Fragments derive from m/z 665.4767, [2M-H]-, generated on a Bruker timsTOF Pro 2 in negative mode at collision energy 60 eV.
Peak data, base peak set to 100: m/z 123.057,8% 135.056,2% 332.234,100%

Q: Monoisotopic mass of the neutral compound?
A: 333.2416
Q: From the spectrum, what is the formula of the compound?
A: C19H31N3O2
Q: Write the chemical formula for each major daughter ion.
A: 332.234 C19H30N3O2-; 123.057 C6H7N2O-
Q: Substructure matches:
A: amide, pyrimidine
Q: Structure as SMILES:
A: Cc1nc(=O)[nH]c(C)c1CCC(=O)NC(C)C(C)C1CCCCC1
